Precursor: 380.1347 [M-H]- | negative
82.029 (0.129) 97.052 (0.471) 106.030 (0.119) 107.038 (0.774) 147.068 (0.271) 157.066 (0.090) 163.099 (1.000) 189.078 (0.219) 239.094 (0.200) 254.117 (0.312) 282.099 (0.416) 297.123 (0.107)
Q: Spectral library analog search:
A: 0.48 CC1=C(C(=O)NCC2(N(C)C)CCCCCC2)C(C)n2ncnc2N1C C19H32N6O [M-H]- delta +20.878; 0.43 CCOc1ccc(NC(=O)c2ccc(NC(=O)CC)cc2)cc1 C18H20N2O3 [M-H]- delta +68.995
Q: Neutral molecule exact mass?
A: 381.1413
Q: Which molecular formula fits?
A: C17H18F3N5O2
Q: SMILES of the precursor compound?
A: CC1=C(C(=O)Nc2ccc(OCC(F)(F)F)cc2)C(C)n2ncnc2N1C
Q: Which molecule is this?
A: 4,5,7-trimethyl-N-[4-(2,2,2-trifluoroethoxy)phenyl]-4H,7H-[1,2,4]triazolo[1,5-a]pyrimidine-6-carboxamide
Q: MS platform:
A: Bruker timsTOF Pro 2
Q: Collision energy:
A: 40 eV
Q: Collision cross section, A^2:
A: 192.2
